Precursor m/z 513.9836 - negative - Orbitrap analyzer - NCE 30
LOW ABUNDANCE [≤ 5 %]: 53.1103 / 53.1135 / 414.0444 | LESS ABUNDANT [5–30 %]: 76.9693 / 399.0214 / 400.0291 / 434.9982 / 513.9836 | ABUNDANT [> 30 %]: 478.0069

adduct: [M-H]-
neutral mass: 514.9921
candidate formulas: C16H11ClF4N3O8P (+0.1 ppm), C15H7ClF5N5O8 (+1.1 ppm), C14H15F5NO8PS2 (+2.3 ppm), C20H13Cl2F2N3O5S (-2.4 ppm), C14H11ClF5NO12 (+3.7 ppm); 267 CHNOPSFCl formulas within 5 ppm
formula: C20H13Cl2F2N3O5S
precursor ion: C20H12Cl2F2N3O5S-
smiles: CS(=O)(=O)Nc1ccc2oc3c(OC(F)F)ccc(C(=O)Nc4c(Cl)cncc4Cl)c3c2c1
name: Oglemilast
